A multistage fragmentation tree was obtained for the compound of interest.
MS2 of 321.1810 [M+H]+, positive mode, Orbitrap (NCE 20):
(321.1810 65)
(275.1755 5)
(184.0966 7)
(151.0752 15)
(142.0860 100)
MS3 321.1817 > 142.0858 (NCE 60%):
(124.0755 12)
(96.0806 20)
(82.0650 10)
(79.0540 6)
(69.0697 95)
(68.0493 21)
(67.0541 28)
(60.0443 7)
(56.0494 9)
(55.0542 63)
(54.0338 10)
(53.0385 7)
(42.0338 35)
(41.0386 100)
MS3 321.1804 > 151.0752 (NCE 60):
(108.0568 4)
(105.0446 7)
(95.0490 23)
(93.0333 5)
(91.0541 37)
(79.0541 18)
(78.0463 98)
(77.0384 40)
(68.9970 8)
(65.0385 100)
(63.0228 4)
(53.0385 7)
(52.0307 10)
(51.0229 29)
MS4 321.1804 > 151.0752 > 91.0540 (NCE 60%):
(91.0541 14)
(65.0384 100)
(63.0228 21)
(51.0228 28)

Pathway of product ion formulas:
C17H25N2O4+ -(C10H13NO2)-> C7H12NO2+
C17H25N2O4+ -(C8H14N2O2)-> C9H11O2+ -(C2H4O2)-> C7H7+
Which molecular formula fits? C17H24N2O4
Canonical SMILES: CCOc1ccc(NC(=O)CC(C(=O)O)N2CCCCC2)cc1
